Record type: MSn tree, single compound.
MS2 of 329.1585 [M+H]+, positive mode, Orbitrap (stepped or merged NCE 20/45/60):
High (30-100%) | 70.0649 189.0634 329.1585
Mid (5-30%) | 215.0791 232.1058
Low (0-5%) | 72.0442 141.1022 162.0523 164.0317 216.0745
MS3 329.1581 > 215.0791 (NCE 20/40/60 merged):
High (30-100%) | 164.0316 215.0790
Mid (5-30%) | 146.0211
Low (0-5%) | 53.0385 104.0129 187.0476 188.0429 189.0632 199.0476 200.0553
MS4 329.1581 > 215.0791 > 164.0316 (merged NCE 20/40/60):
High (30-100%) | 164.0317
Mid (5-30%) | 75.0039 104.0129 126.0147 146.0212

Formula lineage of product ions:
C15H20F3N4O+ -(C5H10N2O)-> C10H10F3N2+ -(CH6FN)-> C9H4F2N+
FORMULA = C15H19F3N4O
SMILES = O=C1NCCCC1N1CCN(c2ccc(C(F)(F)F)cn2)CC1
NAME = 3-{4-[5-(trifluoromethyl)pyridin-2-yl]piperazin-1-yl}piperidin-2-one
